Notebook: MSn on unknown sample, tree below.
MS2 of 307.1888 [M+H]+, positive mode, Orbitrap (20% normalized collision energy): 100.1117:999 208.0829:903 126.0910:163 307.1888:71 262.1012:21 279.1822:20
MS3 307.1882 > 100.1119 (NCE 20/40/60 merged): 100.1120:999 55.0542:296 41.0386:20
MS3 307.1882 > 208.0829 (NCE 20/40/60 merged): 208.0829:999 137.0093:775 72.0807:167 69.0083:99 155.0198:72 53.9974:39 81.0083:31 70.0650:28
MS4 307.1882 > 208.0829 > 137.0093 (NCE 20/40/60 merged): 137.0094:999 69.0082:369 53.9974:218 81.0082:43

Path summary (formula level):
C14H23N6O2+ -(C8H9N5O2)-> C6H14N+
C14H23N6O2+ -(C6H13N)-> C8H10N5O2+ -(C4H9N)-> C4HN4O2+
FORMULA	C14H22N6O2
SMILES	O=C(Nc1n[nH]nc1C(=O)N1CCCC1)N1CCCCCC1
